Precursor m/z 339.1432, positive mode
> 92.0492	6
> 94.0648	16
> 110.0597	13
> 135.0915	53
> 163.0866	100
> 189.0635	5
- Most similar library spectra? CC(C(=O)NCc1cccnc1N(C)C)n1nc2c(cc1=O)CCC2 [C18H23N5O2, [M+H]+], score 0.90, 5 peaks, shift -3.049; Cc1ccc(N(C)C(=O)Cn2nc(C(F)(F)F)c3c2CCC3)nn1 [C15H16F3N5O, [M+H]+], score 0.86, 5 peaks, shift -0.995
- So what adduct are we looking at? [M+H]+
- Give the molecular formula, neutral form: C16H17F3N4O
- SMILES: Cc1cccc(N(C)C(=O)Cn2nc(C(F)(F)F)c3c2CCC3)n1
- Instrument: Orbitrap ID-X
- Which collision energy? NCE 60
